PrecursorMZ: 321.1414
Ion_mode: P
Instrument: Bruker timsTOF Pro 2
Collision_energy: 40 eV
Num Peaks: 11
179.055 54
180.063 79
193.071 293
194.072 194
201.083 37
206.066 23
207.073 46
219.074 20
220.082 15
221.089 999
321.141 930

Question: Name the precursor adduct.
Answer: [M+H]+
Question: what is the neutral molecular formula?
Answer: C17H18F2N2O2
Question: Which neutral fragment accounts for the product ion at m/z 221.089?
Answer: C5H8O2
Question: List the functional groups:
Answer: benzene ring; pyridine; morpholine; aryl fluoride
Question: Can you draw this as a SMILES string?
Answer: Cc1cc(N2CCOC3(CCOC3)C2)c2ccc(F)c(F)c2n1
